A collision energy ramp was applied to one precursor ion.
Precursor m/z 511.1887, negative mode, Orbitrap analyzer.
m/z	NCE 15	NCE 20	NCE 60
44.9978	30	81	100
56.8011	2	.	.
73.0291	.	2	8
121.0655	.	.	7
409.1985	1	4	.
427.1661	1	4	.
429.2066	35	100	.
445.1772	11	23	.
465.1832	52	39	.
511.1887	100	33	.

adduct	[M+HCOO]-
fragments	465.1832 C25H31ClFO5-, 445.1772 C25H30ClO5-, 429.2066 C25H30FO5-, 44.9978 CHO2-
formula	C25H32ClFO5
smiles	CCC(=O)OC1(C(=O)CCl)C(C)CC2C3CCC4=CC(=O)C=CC4(C)C3(F)C(O)CC21C
name	Clobetasol propionate
